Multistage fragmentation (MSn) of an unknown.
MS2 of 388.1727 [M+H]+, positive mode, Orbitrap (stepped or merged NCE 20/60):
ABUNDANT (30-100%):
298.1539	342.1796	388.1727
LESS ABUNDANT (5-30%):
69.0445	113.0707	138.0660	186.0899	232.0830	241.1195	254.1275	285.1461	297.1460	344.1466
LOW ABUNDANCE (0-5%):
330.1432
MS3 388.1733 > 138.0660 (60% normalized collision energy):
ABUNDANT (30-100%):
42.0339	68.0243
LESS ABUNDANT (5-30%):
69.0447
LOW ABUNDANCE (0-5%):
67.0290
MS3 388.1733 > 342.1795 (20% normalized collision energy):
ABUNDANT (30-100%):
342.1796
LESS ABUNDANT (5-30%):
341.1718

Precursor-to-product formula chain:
C17H22N7O4+ -(NO2)-> C17H22N6O2+
Proposed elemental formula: C17H21N7O4. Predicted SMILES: O=[N+]([O-])c1ccc(Nc2nc(N3CCOCC3)nc(N3CCOCC3)n2)cc1.
